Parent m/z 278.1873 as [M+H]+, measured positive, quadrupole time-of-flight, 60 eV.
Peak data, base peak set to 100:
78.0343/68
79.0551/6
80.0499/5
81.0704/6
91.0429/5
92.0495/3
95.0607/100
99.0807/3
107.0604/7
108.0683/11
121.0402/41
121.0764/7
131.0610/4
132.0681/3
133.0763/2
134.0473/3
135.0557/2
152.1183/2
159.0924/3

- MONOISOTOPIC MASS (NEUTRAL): 277.1790
- Write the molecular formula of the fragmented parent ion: C15H24N3O2+
- Annotate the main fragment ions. 121.0764 C7H9N2+, 121.0402 C6H5N2O+, 108.0683 C6H8N2+, 107.0604 C6H7N2+, 95.0607 C5H7N2+, 81.0704 C6H9+, 79.0551 C6H7+, 78.0343 C5H4N+
- Peak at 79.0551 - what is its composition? C6H7+
- If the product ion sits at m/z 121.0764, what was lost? C8H15NO2
- what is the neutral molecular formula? C15H23N3O2
- Rings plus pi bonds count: 6
- Which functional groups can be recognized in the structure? amide; tertiary amine; pyridine
- Any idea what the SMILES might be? C1(C)OCCCC1C(=O)Nc1cc(CN(C)C)ccn1
